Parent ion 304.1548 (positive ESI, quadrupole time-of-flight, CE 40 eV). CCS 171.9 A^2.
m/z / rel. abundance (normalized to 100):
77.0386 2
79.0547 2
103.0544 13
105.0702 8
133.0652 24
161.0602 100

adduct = [M+H]+
formula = C17H21NO4
smiles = O1CCc2cc(C(=O)N(CC(C)C(=O)O)C3CC3)ccc2C1
